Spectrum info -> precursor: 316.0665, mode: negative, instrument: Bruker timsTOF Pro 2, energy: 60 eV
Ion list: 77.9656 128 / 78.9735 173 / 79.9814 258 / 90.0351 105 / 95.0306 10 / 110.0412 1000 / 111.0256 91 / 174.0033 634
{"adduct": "[M-H]-", "precursor_ion": "C13H15FNO5S-", "formula": "C13H16FNO5S", "smiles": "O=C(O)C1(CNS(=O)(=O)c2ccc(F)cc2)CCOCC1"}
